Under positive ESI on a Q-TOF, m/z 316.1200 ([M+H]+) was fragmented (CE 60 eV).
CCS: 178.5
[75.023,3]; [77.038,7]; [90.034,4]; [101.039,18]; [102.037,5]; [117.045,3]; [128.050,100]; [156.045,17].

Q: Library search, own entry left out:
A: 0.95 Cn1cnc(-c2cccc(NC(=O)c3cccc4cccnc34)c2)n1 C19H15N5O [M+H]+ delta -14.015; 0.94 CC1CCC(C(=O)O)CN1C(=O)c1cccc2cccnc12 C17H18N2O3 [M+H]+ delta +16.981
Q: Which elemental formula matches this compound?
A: C18H13N5O
Q: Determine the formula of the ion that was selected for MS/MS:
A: C18H14N5O+
Q: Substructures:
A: amide, benzene ring, pyridine
Q: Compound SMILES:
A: O=C(Nc1cccc(-c2nnc[nH]2)c1)c1cccc2cccnc12
